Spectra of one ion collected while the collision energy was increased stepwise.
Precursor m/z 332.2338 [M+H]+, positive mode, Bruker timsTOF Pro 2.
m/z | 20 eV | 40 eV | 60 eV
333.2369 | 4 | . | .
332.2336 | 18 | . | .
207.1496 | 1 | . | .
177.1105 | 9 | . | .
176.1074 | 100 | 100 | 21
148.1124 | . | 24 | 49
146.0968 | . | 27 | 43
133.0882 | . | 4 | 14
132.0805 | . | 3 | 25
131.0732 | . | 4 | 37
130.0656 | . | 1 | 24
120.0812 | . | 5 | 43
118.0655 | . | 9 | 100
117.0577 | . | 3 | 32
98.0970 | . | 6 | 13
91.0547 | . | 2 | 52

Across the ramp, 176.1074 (C11H14NO+) is the base peak at the low end and 118.0655 (C8H8N+) at the high end.
FRAGMENTS	176.1074 C11H14NO+, 148.1124 C10H14N+, 146.0968 C10H12N+, 133.0882 C9H11N+, 132.0805 C9H10N+, 131.0732 C9H9N+, 130.0656 C9H8N+, 120.0812 C8H10N+
FORMULA	C19H29N3O2
SMILES	CN(Cc1ccccc1N1CCOCC1)C(=O)C1(C)CCCNC1
NAME	N,3-dimethyl-N-{[2-(morpholin-4-yl)phenyl]methyl}piperidine-3-carboxamide
